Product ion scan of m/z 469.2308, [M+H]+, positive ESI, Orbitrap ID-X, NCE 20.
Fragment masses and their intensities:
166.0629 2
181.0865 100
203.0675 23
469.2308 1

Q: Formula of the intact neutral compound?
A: C27H30F2N2O3
Q: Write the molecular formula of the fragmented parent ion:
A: C27H31F2N2O3+
Q: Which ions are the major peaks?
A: 203.0675 C13H9F2+, 181.0865 C10H13O3+
Q: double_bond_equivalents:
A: 13
Q: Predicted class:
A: Benzenoids > Benzene and substituted derivatives > Diphenylmethanes
Q: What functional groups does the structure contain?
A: methoxy, tertiary amine, benzene ring, piperazine, aryl fluoride
Q: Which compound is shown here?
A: lomerizine
Q: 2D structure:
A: COc1ccc(CN2CCN(C(c3ccc(F)cc3)c3ccc(F)cc3)CC2)c(OC)c1OC
